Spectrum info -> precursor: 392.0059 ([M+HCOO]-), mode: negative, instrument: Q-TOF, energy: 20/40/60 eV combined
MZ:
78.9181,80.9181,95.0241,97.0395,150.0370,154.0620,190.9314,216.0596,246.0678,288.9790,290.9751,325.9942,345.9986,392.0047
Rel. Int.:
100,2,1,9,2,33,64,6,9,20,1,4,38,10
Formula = C12H12BrF2N3O2
Smiles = CNC(=O)NC1CN(C(=O)c2cc(F)cc(Br)c2F)C1
Name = 1-[1-(3-bromo-2,5-difluorobenzoyl)azetidin-3-yl]-3-methylurea
